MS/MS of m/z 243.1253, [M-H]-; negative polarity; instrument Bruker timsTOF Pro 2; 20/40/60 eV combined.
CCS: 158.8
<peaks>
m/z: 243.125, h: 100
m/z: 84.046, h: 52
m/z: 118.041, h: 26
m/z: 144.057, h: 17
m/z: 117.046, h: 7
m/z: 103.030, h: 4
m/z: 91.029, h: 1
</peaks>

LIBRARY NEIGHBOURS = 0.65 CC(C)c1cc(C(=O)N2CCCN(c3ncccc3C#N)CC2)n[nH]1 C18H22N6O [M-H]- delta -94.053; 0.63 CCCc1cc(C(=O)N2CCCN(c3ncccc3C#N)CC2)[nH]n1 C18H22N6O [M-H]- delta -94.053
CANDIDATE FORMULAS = C13H16N4O (+0.7 ppm), C13H24S2 (+2.6 ppm), C8H16F4N4 (+6.0 ppm), C12H20O5 (+6.2 ppm), C7H18F2N4O3 (-8.7 ppm); 9 CHNOPSFCl formulas within 10 ppm
FORMULA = C13H16N4O
PRECURSOR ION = C13H15N4O-
FRAGMENTS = 144.057 C8H6N3-; 118.041 C6H4N3-; 117.046 C7H5N2-; 103.030 C6H3N2-; 84.046 C4H6NO-
NAME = 5-{[1-(2-oxopyrrolidin-1-yl)propan-2-yl]amino}pyridine-2-carbonitrile
SMILES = CC(CN1CCCC1=O)Nc1ccc(C#N)nc1
